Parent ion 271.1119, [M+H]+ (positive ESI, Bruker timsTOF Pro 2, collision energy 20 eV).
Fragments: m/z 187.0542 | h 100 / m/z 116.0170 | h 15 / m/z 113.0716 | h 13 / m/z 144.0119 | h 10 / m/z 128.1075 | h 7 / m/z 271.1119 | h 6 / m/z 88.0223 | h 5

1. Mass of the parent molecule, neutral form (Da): 270.1038
2. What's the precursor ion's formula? C12H19N2O3S+
3. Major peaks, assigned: 187.0542 C7H11N2O2S+; 144.0119 C5H6NO2S+; 128.1075 C7H14NO+; 116.0170 C4H6NOS+; 113.0716 C5H9N2O+; 88.0223 C3H6NS+
4. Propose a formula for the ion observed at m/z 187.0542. C7H11N2O2S+
5. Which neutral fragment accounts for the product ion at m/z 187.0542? C5H8O
6. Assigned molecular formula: C12H18N2O3S
7. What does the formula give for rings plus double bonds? 5
8. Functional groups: amide, lactam, thioether, morpholine
9. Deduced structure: O=C1CSCN1CC(=O)N1CCOCC1C1CC1
